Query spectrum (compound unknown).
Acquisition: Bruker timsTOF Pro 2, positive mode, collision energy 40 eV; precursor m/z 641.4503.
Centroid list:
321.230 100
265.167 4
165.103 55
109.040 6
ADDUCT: [2M+H]+
NEUTRAL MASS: 320.2212
FRAGMENTS: 321.230 C17H29N4O2+, 265.167 C13H21N4O2+, 165.103 C9H13N2O+, 109.040 C5H5N2O+
FORMULA: C17H28N4O2
RDBE: 6
SMILES: O=C(c1cn(C(C)(C)C)nc1C)N1CCN(C)C2(CCOC2)C1
